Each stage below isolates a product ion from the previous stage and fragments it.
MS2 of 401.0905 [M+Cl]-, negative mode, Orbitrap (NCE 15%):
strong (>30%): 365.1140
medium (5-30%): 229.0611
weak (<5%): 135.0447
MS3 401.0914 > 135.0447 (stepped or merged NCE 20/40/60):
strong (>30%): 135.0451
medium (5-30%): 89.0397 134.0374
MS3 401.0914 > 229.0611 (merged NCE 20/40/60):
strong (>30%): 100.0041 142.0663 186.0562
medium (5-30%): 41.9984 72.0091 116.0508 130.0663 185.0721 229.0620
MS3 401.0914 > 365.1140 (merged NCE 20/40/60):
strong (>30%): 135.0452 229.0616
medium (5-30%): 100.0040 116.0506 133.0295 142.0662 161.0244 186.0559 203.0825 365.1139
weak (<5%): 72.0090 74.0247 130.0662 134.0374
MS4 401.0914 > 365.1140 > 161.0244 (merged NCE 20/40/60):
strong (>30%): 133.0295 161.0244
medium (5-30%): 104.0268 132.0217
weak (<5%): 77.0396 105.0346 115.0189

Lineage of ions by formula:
C20H18ClN2O5- -(C12H11ClN2O3)-> C8H7O2-
C20H18ClN2O5- -(C8H9ClO2)-> C12H9N2O3-
C20H18ClN2O5- -(ClH)-> C20H17N2O5- -(C11H12N2O2)-> C9H5O3-
Assigned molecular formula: C20H18N2O5. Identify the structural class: Organic acids and derivatives / Carboxylic acids and derivatives. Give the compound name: N-Caffeoyltryptophan. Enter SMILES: O=C(C=Cc1ccc(O)c(O)c1)NC(Cc1c[nH]c2ccccc12)C(=O)O.
